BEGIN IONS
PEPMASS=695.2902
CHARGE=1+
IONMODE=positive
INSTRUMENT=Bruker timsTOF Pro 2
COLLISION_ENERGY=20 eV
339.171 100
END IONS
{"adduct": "[2M+Na]+", "formula": "C17H24N2O3S"}
